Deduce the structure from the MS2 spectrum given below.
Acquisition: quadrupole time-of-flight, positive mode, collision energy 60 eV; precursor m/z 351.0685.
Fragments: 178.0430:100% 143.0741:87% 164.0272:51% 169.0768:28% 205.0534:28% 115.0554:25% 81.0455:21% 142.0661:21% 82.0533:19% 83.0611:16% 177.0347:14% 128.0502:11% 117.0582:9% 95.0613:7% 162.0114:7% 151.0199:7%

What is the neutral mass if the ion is [M+H]+? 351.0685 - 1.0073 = 350.0612 Da.
133 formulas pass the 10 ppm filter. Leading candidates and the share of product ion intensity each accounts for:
C12H10N6O7 +0.4 ppm, 100%
C23H11ClN2 +0.4 ppm, 100%
C15H15ClN4O2S +2.3 ppm, 100%
Although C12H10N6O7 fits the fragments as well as C15H15ClN4O2S does, the formula is C15H15ClN4O2S (+2.3 ppm, RDBE 10).
My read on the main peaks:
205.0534 C11H10ClN2+, loss of C4H6N2O2S
169.0768 C11H9N2+, loss of C4H7ClN2O2S
143.0741 C10H9N+, loss of C5H7ClN3O2S
142.0661 C10H8N+, loss of C5H8ClN3O2S
83.0611 C4H7N2+, loss of C11H9ClN2O2S
82.0533 C4H6N2+, loss of C11H10ClN2O2S
81.0455 C4H5N2+, loss of C11H11ClN2O2S
Substructures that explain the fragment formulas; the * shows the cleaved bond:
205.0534 *N1CCn2c(cc3ccc(Cl)cc32)C1
169.0768 *c1ccc2cc3n(c2c1)CCN(*)C3
83.0611 *c1cn(C)cn1
82.0533 *c1cn(C)cn1
Correct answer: Cn1cnc(S(=O)(=O)N2CCn3c(cc4ccc(Cl)cc43)C2)c1 with formula C15H15ClN4O2S
Exact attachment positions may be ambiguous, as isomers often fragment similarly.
